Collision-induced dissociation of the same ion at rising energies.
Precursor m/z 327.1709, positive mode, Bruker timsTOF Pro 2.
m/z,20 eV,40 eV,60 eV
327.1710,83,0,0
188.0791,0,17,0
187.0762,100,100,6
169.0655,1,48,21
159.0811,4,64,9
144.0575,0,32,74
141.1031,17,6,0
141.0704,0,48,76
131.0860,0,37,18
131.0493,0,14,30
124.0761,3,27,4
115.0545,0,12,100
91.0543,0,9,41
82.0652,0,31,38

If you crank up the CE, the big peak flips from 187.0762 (C12H11O2+) to 115.0545 (C9H7+).
ADDUCT	[M+H]+
FRAGMENTS	187.0762 C12H11O2+; 169.0655 C12H9O+; 159.0811 C11H11O+; 144.0575 C10H8O+; 141.1031 C7H13N2O+; 141.0704 C11H9+; 131.0860 C10H11+; 131.0493 C9H7O+
FORMULA	C19H22N2O3
SMILES	C(=O)(NCCc1c(C)noc1C)C1CC12CCOc1ccccc12
